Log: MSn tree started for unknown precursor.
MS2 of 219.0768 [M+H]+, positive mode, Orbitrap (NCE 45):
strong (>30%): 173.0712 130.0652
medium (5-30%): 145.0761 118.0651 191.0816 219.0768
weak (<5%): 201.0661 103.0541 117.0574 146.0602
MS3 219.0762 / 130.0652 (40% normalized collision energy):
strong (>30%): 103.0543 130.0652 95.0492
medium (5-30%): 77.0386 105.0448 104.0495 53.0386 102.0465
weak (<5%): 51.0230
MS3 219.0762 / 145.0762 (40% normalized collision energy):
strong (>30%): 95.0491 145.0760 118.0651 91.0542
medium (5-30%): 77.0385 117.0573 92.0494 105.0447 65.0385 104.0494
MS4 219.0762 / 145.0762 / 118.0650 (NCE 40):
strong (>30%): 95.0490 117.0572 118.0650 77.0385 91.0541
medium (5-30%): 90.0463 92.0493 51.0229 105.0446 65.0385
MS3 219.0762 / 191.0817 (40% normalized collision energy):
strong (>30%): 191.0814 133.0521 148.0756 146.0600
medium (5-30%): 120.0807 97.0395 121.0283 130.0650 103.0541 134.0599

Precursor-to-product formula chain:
C11H11N2O3+, minus C2H2O3 gives C9H9N2+, minus CHN gives C8H8N+
C11H11N2O3+, minus CO gives C10H11N2O2+
Identify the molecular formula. C11H10N2O3
SMILES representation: Cc1c[nH]c(=O)n1-c1cccc(C(=O)O)c1
